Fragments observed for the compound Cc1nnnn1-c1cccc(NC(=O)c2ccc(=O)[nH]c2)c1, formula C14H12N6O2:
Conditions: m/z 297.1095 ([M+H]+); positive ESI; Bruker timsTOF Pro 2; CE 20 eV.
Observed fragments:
```text
148.0873 = 1.00
122.0241 = 0.85 <C6H4NO2+>
254.0928 = 0.43
269.1027 = 0.17
297.1087 = 0.16 <C14H13N6O2+>
251.0932 = 0.12
174.0674 = 0.04
146.0716 = 0.03
```
